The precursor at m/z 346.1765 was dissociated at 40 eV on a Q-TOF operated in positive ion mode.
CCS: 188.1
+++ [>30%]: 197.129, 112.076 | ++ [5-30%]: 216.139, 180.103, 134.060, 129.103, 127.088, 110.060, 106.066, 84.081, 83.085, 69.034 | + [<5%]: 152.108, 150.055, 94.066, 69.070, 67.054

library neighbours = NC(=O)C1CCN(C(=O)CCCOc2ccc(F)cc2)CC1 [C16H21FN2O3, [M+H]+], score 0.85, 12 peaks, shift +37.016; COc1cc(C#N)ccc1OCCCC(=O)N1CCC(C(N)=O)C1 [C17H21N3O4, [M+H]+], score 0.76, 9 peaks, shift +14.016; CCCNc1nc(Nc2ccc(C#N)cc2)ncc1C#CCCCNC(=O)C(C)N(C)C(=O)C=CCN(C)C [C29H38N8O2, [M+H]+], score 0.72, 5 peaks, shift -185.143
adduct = [M+H]+
candidate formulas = C18H23N3O4 (+1.1 ppm), C11H28FN5O2S2 (+6.9 ppm), C18H24ClN5 (-8.1 ppm), C21H25ClFN (+9.5 ppm); 47 CHNOPSFCl formulas within 10 ppm
formula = C18H23N3O4
fragments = 216.139 C14H18NO+; 197.129 C10H17N2O2+; 129.103 C6H13N2O+; 112.076 C6H10NO+; 110.060 C6H8NO+; 106.066 C7H8N+; 84.081 C5H10N+; 69.034 C4H5O+
rdbe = 9
smiles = COc1cc(C#N)ccc1OCCCC(=O)N1CCC(C(N)=O)CC1
